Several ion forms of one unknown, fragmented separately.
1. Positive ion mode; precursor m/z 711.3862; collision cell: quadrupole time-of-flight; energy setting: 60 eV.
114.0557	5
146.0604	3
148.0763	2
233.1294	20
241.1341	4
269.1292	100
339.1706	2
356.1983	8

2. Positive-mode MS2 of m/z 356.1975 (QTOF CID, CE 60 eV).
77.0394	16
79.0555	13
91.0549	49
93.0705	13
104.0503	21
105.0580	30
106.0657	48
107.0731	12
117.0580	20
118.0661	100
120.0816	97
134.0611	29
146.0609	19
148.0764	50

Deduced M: 355.1895 from 711.3862 as [2M+H]+; 355.1902 from 356.1975 as [M+H]+.
formula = C20H25N3O3
fragments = from the [M+H]+ precursor, 148.0764 C9H10NO+; 120.0816 C8H10N+; 118.0661 C8H8N+; 106.0657 C7H8N+; 91.0549 C7H7+
smiles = Cc1c(NCc2noc3c2CCCC3)cccc1C(=O)N1CCOCC1
